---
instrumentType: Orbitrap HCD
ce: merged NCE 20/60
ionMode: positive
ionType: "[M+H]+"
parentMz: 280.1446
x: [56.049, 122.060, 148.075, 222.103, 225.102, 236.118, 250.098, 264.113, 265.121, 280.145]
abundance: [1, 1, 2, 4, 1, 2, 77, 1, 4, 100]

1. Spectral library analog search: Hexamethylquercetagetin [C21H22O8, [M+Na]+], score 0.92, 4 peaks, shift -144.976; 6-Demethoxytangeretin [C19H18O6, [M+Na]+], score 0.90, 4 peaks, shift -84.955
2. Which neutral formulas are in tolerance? C9H19ClFN7 (-0.5 ppm), C17H17N3O (+0.6 ppm), C9H21N5O3S (+2.9 ppm), C14H18FN3O2 (-3.5 ppm); 6 CHNOPSFCl formulas within 5 ppm
3. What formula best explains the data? C17H17N3O
4. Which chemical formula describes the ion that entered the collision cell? C17H18N3O+
5. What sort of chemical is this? Organonitrogen compounds / Amines
6. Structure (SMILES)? n1c(C)nc(N(C)c2ccc(OC)cc2)c2ccccc12
7. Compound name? Verubulin
